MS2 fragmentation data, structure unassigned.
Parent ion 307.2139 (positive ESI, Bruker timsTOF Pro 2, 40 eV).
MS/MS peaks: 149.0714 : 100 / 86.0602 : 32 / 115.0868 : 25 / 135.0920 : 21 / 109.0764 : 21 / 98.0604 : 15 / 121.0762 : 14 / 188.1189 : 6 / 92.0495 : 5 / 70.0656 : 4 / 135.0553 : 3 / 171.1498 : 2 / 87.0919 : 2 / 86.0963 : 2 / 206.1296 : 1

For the [M+H]+ case the neutral comes to 307.2139 - 1.0073 = 306.2066 Da.
Of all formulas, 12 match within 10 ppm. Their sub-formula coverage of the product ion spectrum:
C16H26N4O2 +3.4 ppm, 100%
C11H27ClN8 +6.2 ppm, 43%
C9H23FN10O +8.5 ppm, 44%
Result: C16H26N4O2 explains the most MS/MS signal at +3.4 ppm, RDBE 6.
Proposed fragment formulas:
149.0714 C8H9N2O+, loss of C8H18N2O
135.0920 C8H11N2+, loss of C8H16N2O2
121.0762 C7H9N2+, loss of C9H18N2O2
115.0868 C5H11N2O+, loss of C11H16N2O
109.0764 C6H9N2+, loss of C10H18N2O2
98.0604 C5H8NO+, loss of C11H19N3O
86.0602 C4H8NO+, loss of C12H19N3O
The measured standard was N-tert-butyl-2-[methyl({[(6-methylpyridin-2-yl)carbamoyl]methyl})amino]propanamide (C16H26N4O2), SMILES Cc1cccc(NC(=O)CN(C)C(C)C(=O)NC(C)(C)C)n1.
